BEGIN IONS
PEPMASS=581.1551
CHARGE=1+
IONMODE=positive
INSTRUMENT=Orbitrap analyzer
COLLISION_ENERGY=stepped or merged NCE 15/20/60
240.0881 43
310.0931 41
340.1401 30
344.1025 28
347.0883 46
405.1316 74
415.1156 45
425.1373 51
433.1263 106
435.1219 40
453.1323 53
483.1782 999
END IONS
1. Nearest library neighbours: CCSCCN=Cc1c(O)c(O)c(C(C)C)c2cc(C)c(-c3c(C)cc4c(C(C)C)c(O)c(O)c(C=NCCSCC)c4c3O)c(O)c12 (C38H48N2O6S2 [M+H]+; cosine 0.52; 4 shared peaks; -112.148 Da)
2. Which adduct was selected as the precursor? [M+H]+
3. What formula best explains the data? C23H26FN6O9P
4. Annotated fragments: 483.1782 C23H24FN6O5+, 240.0881 C12H10N5O+
5. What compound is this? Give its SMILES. COc1cc(Nc2ncc(F)c(Nc3ccc4c(n3)N(COP(=O)(O)O)C(=O)C(C)(C)O4)n2)cc(OC)c1OC
6. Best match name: Fostamatinib
